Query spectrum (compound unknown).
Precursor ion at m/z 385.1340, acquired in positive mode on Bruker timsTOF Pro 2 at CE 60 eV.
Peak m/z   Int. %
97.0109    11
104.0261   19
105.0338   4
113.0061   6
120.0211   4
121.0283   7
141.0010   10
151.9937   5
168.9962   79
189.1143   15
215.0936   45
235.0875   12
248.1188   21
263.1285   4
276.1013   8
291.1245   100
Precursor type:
[M+H]+
What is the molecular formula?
C19H20N4O3S
Best-matching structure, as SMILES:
CCS(=O)(=O)c1ccccc1C(=O)Nc1cccc(-c2nnc(C)n2C)c1
